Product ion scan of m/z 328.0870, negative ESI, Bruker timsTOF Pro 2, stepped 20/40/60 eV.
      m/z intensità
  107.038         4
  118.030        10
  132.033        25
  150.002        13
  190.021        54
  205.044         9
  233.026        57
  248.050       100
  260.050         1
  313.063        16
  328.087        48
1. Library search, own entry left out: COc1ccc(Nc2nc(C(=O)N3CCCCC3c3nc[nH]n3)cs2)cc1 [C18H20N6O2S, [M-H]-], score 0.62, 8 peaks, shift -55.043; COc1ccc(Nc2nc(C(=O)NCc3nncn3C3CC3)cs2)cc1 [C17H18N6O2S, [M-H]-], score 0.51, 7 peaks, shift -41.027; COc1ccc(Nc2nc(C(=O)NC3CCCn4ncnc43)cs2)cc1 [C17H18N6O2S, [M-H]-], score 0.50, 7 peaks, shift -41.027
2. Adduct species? [M-H]-
3. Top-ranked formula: C15H15N5O2S
4. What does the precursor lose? CH3 (a methyl radical) to 313.063
5. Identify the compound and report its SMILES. COc1ccc(Nc2nc(C(=O)NCc3ncc[nH]3)cs2)cc1
